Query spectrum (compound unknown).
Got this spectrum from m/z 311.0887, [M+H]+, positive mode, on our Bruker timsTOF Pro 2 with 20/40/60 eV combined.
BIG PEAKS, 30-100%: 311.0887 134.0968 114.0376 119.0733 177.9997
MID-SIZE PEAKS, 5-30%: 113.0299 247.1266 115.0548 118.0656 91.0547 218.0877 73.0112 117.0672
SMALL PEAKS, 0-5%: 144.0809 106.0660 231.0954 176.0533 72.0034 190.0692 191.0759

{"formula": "C14H18N2O2S2", "smiles": "CCc1cccc(C)c1NS(=O)(=O)c1sc(C)nc1C", "name": "N-(2-ethyl-6-methylphenyl)-2,4-dimethyl-1,3-thiazole-5-sulfonamide"}
